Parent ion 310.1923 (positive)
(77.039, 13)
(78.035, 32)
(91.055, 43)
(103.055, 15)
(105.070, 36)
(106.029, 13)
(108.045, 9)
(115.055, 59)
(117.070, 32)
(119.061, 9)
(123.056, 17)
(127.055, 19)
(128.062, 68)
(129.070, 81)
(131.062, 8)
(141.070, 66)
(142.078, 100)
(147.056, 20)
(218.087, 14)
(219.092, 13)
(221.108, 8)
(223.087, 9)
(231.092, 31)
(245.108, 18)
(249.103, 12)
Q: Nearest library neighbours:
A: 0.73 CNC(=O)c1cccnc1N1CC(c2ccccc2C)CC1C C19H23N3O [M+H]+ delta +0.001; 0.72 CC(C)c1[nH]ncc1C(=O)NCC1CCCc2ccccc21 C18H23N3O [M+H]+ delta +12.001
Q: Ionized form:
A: [M+H]+
Q: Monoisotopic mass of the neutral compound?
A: 309.1841
Q: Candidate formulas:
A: C19H23N3O (+2.9 ppm), C9H21F2N9O (+4.2 ppm), C15H29ClFNO2 (-6.7 ppm); 14 CHNOPSFCl formulas within 10 ppm
Q: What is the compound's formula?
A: C19H23N3O
Q: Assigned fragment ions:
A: 142.078 C11H10+, 129.070 C10H9+, 128.062 C10H8+
Q: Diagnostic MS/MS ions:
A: 91.055 = benzyl/tropylium
Q: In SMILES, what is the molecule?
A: C1CN(c2ncccc2C(=O)NC)CC(C)(C)c2ccccc21
Q: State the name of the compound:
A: 2-(1,1-dimethyl-2,3,4,5-tetrahydro-1H-3-benzazepin-3-yl)-N-methylpyridine-3-carboxamide
Q: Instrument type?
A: Bruker timsTOF Pro 2
Q: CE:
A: 60 eV
Q: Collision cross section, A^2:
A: 173.6
